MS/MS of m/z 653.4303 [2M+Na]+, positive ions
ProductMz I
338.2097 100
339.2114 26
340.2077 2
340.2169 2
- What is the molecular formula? C20H29NO2
- Assign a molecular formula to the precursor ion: C40H58N2NaO4+
- Instrument: Bruker timsTOF Pro 2
- Which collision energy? 60 eV
- Collision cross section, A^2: 268.0
